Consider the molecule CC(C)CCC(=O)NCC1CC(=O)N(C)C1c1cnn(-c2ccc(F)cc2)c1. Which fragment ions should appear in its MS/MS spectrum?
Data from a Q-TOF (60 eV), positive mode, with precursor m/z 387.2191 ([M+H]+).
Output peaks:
INTENSE, over 30%: 110.0604 [C6H8NO+], 122.0403, 174.0719, 185.0641 [C12H8FN+], 186.0719 [C12H9FN+], 199.0679 [C12H8FN2+], 200.0744 [C12H9FN2+], 201.0823 [C12H10FN2+], 213.0829 [C13H10FN2+] | MODERATE, 5 to 30%: 110.0402, 175.0685 [C10H8FN2+], 198.0689
